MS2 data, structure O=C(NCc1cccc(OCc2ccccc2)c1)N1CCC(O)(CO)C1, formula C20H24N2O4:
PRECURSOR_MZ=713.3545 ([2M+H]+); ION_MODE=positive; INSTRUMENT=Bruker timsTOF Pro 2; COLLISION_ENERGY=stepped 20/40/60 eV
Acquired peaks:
up to 5%: 82.0654 [C5H8N+] 91.0549 [C7H7+] 144.0664 [C6H10NO3+] 339.1713 [C20H23N2O3+]
5 to 30%: 100.0765 [C5H10NO+] 118.0870 [C5H12NO2+] 197.0967 [C14H13O+]
over 30%: 357.1815 [C20H25N2O4+]
CCS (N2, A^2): 253.3
